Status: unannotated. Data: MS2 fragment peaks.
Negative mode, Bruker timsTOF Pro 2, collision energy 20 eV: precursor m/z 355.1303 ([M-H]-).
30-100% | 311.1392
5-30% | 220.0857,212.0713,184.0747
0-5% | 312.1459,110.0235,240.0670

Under [M-H]-, neutral M equals 355.1303 + 1.0073 = 356.1376 Da.
formula_candidates=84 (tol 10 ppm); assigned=C19H20N2O5; error=+1.0 ppm; rdbe=11
Fragment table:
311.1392 C18H19N2O3-, loss of carbon dioxide (CO2)
240.0670 C14H10NO3-, loss of C5H9NO2
220.0857 C11H12N2O3-, loss of C8H7O2
212.0713 C13H10NO2-, loss of C6H9NO3
110.0235 C5H4NO2-, loss of C14H15NO3
All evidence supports C19H20N2O5 with the connectivity c1ccccc1CC(NC(=O)c1cc(C(=O)O)co1)C(=O)N1CCCC1.
